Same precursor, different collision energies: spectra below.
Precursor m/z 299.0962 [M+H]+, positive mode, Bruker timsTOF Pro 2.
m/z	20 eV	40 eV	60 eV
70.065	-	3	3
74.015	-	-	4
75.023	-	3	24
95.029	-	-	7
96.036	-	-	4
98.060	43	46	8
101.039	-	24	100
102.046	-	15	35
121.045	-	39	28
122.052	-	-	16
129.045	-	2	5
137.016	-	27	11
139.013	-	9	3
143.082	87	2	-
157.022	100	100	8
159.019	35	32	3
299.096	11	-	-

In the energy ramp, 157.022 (C8H7ClF+) starts as the base peak and 101.039 (C8H5+) ends as it.
1. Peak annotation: 157.022 C8H7ClF+; 143.082 C6H11N2O2+; 137.016 C8H6Cl+; 122.052 C8H7F+; 121.045 C8H6F+; 101.039 C8H5+; 98.060 C5H8NO+; 75.023 C6H3+
2. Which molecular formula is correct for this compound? C14H16ClFN2O2
3. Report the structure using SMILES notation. CC(NC(=O)C1CCCC(=O)N1)c1ccc(F)cc1Cl
